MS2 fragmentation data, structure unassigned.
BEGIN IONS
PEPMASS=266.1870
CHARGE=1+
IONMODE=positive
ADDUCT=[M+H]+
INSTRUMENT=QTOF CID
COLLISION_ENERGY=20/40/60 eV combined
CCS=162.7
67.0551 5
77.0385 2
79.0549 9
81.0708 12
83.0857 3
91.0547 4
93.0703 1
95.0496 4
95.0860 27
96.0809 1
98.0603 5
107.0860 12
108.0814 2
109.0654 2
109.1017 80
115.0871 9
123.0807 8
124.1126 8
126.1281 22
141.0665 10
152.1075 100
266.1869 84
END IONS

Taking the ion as [M+H]+, the neutral mass is 266.1870 - 1.0073 = 265.1797 Da.
Within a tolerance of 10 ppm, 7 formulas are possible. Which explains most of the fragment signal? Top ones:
C11H24FN3O3 -1.7 ppm, 11%
C14H23N3O2 +2.6 ppm, 95%
C12H28NO3P -3.6 ppm, 10%
C7H20FN9O +8.4 ppm, 51%
m/z 109.1017 unexplained by C7H20FN9O; explained by C14H23N3O2 as C8H13+.
In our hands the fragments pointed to C14H23N3O2: +2.6 ppm, RDBE 5.
Peak-by-peak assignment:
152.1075 C9H14NO+, loss of C5H10N2O
141.0665 C6H9N2O2+, loss of C8H15N
126.1281 C8H16N+, loss of C6H8N2O2
109.1017 C8H13+, loss of C6H11N3O2
107.0860 C8H11+, loss of C6H13N3O2
95.0860 C7H11+, loss of C7H13N3O2
81.0708 C6H9+, loss of C8H15N3O2
Assign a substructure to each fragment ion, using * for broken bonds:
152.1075 *C(=O)N1CC2(CCCCC2)C1
141.0665 *C(=O)NCC1CNC(=O)C1
126.1281 *N1CC2(CCCCC2)C1
109.1017 *CC1(C*)CCCCC1
The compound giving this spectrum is N-[(5-oxopyrrolidin-3-yl)methyl]-2-azaspiro[3.5]nonane-2-carboxamide, C14H23N3O2, SMILES C1CCCC2(C1)CN(C(=O)NCC1CNC(=O)C1)C2.
